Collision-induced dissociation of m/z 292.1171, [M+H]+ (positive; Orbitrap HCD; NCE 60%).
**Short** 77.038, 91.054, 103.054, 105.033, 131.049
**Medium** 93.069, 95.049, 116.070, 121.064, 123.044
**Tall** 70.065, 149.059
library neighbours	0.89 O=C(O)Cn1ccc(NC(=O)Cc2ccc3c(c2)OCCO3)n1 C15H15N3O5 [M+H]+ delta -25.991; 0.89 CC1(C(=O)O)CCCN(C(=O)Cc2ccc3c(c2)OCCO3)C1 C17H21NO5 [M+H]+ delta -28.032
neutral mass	291.1107
candidate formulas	C10H18ClN5O3 (0.0 ppm), C8H14FN7O4 (+2.4 ppm), C15H17NO5 (-2.9 ppm), C11H13F4N5 (-3.0 ppm); 12 CHNOPSFCl formulas within 5 ppm
formula	C15H17NO5
fragments	149.059 C9H9O2+, 123.044 C7H7O2+, 121.064 C8H9O+, 116.070 C5H10NO2+, 70.065 C4H8N+
diagnostic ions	91.054 = benzyl/tropylium, 77.038 = phenyl, 70.065 = pyrrolinium (proline/pyrrolidine immonium)
groups	carboxylic acid; amide; benzene ring; pyrrolidine
smiles	O=C(O)C1CCCN1C(=O)Cc1ccc2c(c1)OCCO2
